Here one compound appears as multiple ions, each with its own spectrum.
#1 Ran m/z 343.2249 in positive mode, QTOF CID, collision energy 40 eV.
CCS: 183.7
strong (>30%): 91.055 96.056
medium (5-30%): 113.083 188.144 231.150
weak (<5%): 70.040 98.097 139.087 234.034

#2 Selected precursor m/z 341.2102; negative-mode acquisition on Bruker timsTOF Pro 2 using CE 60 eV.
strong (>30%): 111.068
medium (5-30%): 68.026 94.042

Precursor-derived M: 342.2176 from 343.2249 as [M+H]+; 342.2175 from 341.2102 as [M-H]-.
Formula: C18H26N6O
Fragments: from the [M+H]+ precursor, 231.150 C14H19N2O+; 188.144 C13H18N+; 113.083 C4H9N4+; 96.056 C4H6N3+; 91.055 C7H7+
Smiles: CC(NC(=O)NCC1CCN(Cc2ccccc2)CC1)c1nc[nH]n1
Name: 1-[(1-benzylpiperidin-4-yl)methyl]-3-[1-(1H-1,2,4-triazol-3-yl)ethyl]urea
